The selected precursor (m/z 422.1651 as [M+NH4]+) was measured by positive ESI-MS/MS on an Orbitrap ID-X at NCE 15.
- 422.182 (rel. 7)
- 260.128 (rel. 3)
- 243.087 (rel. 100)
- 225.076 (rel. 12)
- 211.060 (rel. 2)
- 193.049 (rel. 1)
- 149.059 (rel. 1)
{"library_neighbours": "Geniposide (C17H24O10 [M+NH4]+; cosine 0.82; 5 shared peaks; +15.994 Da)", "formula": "C17H24O11", "fragments": "243.087 C11H15O6+, 225.076 C11H13O5+", "smiles": "COC(=O)C1=COC(OC2OC(CO)C(O)C(O)C2O)C2C(C(=O)O)CCC12", "name": "11-Methylforsythide", "reported_from": "Forsythia europaea"}
